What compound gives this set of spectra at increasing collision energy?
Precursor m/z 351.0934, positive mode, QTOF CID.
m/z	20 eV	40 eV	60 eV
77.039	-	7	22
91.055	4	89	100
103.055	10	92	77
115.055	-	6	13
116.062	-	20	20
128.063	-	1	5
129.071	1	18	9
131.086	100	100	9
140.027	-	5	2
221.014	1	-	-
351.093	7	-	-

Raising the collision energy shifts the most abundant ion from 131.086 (C10H11+) to 91.055 (C7H7+).
adduct: [M+H]+
fragments: 131.086 C10H11+, 129.071 C10H9+, 116.062 C9H8+, 115.055 C9H7+, 103.055 C8H7+, 91.055 C7H7+, 77.039 C6H5+
formula: C17H19ClN2O2S
smiles: NS(=O)(=O)c1ccc(CNCC2(c3ccccc3)CC2)cc1Cl
